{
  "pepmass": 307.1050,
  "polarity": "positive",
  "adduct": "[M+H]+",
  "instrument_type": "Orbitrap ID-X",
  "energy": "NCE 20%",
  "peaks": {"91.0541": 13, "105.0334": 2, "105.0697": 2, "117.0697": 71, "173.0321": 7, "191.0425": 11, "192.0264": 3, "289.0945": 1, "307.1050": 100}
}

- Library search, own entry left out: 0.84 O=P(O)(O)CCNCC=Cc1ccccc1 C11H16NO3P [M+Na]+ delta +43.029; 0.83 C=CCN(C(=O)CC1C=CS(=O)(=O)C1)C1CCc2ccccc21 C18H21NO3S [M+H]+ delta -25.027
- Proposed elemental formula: C16H13F3N2O
- What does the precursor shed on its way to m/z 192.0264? C6H10FN
- Structure, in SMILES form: FC(F)(F)c1ccc(C2=NC(Cc3ccccc3)CO2)nc1
